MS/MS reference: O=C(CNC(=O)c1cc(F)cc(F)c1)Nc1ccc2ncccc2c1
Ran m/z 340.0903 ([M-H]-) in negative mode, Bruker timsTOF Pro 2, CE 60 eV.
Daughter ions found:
143.0617 100 C9H7N2-
132.0265 15
116.0507 7
113.0212 23 C6H3F2-
112.0193 12
93.0155 26
73.0088 5 C6H-
